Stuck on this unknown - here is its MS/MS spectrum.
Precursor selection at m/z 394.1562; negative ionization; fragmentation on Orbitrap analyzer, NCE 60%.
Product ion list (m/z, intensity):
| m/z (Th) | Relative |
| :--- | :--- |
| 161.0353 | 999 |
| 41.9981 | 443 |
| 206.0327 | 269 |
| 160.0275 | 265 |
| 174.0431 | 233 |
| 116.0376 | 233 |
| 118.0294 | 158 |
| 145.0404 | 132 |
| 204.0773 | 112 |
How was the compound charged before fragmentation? [M-H]-. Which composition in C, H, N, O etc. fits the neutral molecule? C22H22FN3O3. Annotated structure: O=C(c1ccc(F)cc1)C1CCN(CCn2c(=O)[nH]c3ccccc3c2=O)CC1. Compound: Ketanserin.
